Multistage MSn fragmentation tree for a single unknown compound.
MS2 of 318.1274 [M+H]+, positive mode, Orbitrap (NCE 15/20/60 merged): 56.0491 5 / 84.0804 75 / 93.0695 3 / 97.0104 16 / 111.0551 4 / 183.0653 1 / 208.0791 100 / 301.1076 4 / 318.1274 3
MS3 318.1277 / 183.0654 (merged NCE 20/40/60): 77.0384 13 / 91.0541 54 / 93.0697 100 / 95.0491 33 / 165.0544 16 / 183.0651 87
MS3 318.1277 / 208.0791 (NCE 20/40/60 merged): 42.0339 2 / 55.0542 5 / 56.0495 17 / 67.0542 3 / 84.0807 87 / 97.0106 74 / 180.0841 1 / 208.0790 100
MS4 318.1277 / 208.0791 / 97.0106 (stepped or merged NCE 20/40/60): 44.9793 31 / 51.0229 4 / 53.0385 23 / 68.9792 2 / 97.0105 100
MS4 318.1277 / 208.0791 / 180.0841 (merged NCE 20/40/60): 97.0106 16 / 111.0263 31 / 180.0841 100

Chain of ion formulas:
C16H20N3O2S+, minus C5H6N2O gives C11H14NOS+, minus C6H9NO gives C5H5S+
C16H20N3O2S+, minus C5H6N2O gives C11H14NOS+, minus CO gives C10H14NS+
formula: C16H19N3O2S
smiles: Cc1nccc(OC2CCCN(C(=O)Cc3ccsc3)C2)n1
